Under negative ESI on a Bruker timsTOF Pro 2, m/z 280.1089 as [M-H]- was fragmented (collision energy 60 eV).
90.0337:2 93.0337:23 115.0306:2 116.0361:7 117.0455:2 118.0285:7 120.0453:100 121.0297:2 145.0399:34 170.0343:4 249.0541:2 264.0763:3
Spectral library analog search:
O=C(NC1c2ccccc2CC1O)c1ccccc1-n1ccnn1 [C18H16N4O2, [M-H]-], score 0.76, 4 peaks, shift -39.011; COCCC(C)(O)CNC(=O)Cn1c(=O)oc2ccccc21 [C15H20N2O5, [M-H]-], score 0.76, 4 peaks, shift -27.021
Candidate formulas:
C8H16F5N3O2 (-0.3 ppm), C16H15N3O2 (-0.9 ppm), C8H17ClFN7O (-1.9 ppm), C13H16FN3O3 (-5.0 ppm); 23 CHNOPSFCl formulas within 10 ppm
Give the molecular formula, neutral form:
C16H15N3O2
Propose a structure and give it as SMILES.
COc1ccc(CNc2nc3ccccc3c(=O)[nH]2)cc1
